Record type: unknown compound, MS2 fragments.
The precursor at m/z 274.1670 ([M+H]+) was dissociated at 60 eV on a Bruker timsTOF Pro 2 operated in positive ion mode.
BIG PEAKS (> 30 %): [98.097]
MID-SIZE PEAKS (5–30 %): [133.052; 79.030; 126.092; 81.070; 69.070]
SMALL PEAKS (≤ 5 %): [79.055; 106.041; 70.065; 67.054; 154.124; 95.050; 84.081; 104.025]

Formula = C14H19N5O
Smiles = N#Cc1nccnc1NCCCN1CCCCCC1=O
